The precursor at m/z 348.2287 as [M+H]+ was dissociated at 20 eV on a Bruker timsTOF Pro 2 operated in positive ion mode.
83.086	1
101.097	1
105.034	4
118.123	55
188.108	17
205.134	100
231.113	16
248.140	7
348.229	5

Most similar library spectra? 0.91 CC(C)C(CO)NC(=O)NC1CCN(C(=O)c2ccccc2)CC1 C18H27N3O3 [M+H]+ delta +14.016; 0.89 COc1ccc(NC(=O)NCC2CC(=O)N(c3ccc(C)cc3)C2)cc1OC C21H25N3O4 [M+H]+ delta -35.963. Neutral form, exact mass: 347.2209. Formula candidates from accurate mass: C19H29N3O3 (+1.5 ppm), C19H29F4N (-6.3 ppm), C16H30F5NO (-9.6 ppm); 19 CHNOPSFCl formulas within 10 ppm. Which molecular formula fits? C19H29N3O3. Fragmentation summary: 248.140 C13H18N3O2+; 231.113 C13H15N2O2+; 205.134 C12H17N2O+; 188.108 C12H14NO+; 118.123 C6H16NO+; 105.034 C7H5O+. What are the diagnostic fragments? 105.034 = benzoyl. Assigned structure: c1ccccc1C(=O)N1CCC(NC(=O)NC(C)(CO)C(C)C)CC1.
